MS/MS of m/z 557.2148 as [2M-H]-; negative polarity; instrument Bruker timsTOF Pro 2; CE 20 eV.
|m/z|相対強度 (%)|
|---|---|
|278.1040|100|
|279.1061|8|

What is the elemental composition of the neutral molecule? C14H17NO5
PRECURSOR_FORMULA: C28H33N2O10-
Top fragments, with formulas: 278.1040 C14H16NO5-
What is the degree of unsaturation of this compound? 7
